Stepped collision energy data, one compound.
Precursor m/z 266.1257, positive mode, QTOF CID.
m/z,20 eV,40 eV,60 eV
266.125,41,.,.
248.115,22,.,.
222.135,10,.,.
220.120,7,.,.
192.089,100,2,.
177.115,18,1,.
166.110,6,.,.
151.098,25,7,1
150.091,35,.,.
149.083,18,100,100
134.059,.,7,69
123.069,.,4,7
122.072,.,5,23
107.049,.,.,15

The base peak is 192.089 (C8H10N5O+) when the collision energy is low and 149.083 (C7H9N4+) when it is high.
Adduct: [M+H]+
Formula: C11H15N5O3
Smiles: CCc1nn(C)c2[nH]nc(NC(=O)C(C)C(=O)O)c12
Name: 2-({4-ethyl-6-methyl-1H,6H-[1,2]diazolo[3,4-c]pyrazol-3-yl}carbamoyl)-2-methylacetic acid
